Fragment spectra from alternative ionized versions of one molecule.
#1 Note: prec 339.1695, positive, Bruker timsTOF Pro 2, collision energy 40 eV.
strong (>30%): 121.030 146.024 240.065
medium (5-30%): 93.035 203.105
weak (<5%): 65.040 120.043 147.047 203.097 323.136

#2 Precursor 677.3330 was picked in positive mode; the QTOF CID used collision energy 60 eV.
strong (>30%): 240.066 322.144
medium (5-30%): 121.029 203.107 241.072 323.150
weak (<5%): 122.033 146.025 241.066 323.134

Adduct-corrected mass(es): 338.1622 from 339.1695 as [M+H]+; 338.1629 from 677.3330 as [2M+H]+.
1. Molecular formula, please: C20H22N2O3
2. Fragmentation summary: from the [M+H]+ precursor, 240.065 C14H10NO3+, 203.105 C13H15O2+, 120.043 C7H6NO+
3. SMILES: NC(=O)c1ccccc1NC(=O)c1cccc(OC2CCCCC2)c1
4. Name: 2-[3-(cyclohexyloxy)benzamido]benzamide
